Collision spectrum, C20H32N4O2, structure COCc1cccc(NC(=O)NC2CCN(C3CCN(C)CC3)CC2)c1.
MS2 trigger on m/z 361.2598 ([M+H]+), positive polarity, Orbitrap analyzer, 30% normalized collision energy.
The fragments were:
98.0963[100] 198.1964[10] 224.1758[8] 361.2593[7] 70.0650[4]
